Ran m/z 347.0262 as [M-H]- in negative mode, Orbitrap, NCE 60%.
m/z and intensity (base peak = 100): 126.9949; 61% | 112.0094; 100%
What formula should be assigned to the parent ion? C16H12ClN2O3S-. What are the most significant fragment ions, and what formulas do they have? 126.9949 C6H4ClO-; 112.0094 C4H4N2S-. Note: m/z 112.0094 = C4H4N2S-. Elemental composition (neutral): C16H13ClN2O3S. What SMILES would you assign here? Cc1cnc(NC(=O)c2ccc(COc3ccccc3Cl)o2)s1.
